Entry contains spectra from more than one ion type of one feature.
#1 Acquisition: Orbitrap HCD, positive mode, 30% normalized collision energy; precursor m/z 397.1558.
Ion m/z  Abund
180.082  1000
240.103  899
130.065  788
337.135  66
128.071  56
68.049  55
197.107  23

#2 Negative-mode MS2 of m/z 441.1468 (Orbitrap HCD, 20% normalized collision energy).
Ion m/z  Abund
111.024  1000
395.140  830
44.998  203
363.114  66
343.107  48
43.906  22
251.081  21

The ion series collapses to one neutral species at 396.1485 from 397.1558 as [M+H]+; 396.1486 from 441.1468 as [M+HCOO]-.
Neutral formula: C22H21FN2O4. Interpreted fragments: from the [M+HCOO]- precursor, 395.140 C22H20FN2O4-; 363.114 C21H16FN2O3-; 111.024 C9H3-; 44.998 CHO2-. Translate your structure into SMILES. C1C(Oc2ccccc2F)CC(C(=O)OC)N1C(=O)Cc1c[nH]c2ccccc12.
